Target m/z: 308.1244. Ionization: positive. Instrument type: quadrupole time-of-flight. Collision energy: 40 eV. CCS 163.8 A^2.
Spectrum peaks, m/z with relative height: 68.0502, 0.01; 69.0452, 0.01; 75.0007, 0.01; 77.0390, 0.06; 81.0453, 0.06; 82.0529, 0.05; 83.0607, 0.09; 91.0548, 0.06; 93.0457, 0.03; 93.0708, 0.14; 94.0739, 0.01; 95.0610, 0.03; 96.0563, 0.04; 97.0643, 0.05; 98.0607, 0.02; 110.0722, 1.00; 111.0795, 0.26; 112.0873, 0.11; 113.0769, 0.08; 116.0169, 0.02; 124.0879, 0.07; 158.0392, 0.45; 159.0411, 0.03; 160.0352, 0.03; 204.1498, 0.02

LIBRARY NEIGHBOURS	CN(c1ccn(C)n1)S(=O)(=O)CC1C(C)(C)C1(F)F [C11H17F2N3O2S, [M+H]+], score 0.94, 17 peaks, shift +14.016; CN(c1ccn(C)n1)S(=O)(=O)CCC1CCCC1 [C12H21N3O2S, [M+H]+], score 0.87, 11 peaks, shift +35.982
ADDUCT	[M+H]+
FORMULA	C12H19F2N3O2S
SMILES	CN(c1ccn(C)n1)S(=O)(=O)CC1CCCCC1(F)F
